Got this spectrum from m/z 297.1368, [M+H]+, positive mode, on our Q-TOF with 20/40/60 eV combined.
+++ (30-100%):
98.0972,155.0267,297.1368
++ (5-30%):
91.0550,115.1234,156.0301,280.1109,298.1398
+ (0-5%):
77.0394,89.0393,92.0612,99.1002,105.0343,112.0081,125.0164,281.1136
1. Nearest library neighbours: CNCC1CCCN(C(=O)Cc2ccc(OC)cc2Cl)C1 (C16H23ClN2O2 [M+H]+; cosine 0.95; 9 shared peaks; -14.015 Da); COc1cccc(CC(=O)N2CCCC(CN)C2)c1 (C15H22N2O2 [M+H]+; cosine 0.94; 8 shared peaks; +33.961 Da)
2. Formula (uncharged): C15H21ClN2O2
3. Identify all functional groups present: amide; methoxy; primary amine; benzene ring; piperidine; aryl chloride
4. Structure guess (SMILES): COc1ccc(CC(=O)N2CCC(N)CC2C)c(Cl)c1
